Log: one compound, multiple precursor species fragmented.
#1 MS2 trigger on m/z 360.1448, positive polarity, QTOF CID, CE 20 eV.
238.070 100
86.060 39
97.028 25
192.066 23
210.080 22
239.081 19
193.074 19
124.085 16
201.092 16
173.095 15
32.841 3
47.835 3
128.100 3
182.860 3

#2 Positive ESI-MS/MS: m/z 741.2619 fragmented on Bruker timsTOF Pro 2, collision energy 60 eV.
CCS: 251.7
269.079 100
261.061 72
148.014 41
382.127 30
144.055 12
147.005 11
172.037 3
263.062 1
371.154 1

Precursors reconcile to 359.1375 from 360.1448 as [M+H]+, 359.1363 from 741.2619 as [2M+Na]+.
- Neutral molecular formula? C19H21NO6
- Determine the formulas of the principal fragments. from the [M+H]+ precursor, 238.070 C11H12NO5+, 193.074 C10H11NO3+, 192.066 C10H10NO3+, 97.028 C5H5O2+, 86.060 C4H8NO+
- SMILES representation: Cc1ccc(OCc2ccc(C(=O)N3CCOCC3C(=O)O)o2)c(C)c1
- Identified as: 4-{5-[(2,4-dimethylphenoxy)methyl]furan-2-carbonyl}morpholine-3-carboxylic acid
